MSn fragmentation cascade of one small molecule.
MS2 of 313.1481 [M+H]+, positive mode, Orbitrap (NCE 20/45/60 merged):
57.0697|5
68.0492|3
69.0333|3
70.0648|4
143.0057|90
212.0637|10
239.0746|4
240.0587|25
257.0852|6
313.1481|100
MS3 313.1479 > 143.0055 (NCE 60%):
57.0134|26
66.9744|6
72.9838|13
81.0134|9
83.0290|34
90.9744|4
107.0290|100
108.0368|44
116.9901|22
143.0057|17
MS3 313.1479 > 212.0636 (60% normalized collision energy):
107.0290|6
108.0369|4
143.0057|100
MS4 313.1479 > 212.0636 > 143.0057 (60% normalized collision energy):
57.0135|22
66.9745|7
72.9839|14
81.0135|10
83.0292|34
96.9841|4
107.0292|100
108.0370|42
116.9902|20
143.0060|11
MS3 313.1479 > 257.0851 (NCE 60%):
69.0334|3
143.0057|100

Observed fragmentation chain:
C16H23ClFN2O+ -(C9H18N2O)-> C7H5ClF+
C16H23ClFN2O+ -(C5H11NO)-> C11H12ClFN+ -(C4H7N)-> C7H5ClF+
C16H23ClFN2O+ -(C4H8)-> C12H15ClFN2O+
Which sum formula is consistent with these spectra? C16H22ClFN2O. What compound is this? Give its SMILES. CC(C)(C)NC(=O)C1CCN(Cc2c(F)cccc2Cl)C1. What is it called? N-tert-butyl-1-[(2-chloro-6-fluorophenyl)methyl]pyrrolidine-3-carboxamide.
